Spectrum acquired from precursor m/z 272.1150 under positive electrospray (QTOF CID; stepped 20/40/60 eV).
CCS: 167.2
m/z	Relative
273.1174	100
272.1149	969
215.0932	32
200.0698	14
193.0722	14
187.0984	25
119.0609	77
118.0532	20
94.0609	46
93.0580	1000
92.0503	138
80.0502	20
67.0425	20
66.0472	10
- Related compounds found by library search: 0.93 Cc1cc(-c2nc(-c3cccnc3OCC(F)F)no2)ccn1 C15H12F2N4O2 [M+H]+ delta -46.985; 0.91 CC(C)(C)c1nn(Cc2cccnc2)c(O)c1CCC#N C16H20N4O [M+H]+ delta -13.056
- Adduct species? [M+H]+
- Formula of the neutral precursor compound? C13H13N5O2
- Parent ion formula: C13H14N5O2+
- Assign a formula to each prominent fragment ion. 93.0580 C6H7N+; 92.0503 C6H6N+
- Translate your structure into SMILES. Cn1c(=O)c2c(ncn2Cc2ccncc2)n(C)c1=O
